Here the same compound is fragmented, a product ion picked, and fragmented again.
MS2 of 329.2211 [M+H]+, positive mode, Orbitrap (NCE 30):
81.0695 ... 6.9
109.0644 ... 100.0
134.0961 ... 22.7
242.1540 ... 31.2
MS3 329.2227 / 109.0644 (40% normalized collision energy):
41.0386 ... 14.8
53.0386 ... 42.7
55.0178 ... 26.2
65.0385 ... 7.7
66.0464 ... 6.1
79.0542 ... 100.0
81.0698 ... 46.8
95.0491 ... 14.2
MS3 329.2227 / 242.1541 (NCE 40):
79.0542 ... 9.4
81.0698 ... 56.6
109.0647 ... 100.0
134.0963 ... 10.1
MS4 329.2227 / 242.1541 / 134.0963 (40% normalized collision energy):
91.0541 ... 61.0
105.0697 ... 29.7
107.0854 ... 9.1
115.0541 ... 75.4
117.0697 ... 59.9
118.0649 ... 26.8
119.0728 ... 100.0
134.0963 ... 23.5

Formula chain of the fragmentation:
C20H29N2O2+, minus C13H20N2O gives C7H9O+
C20H29N2O2+, minus C4H9NO gives C16H20NO+, minus C7H8O gives C9H12N+
FORMULA	C20H28N2O2
SMILES	Cc1cccc(C(CNC(=O)C2C3CCCC32)N2CCOCC2)c1
